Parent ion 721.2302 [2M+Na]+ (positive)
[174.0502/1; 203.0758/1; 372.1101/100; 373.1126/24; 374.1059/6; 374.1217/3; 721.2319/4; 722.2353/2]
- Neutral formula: C15H19N5O3S
- Exercise: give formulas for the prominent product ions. 372.1101 C15H19N5NaO3S+
- Instrument: Bruker timsTOF Pro 2
- Which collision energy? stepped 20/40/60 eV
- CCS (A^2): 256.9
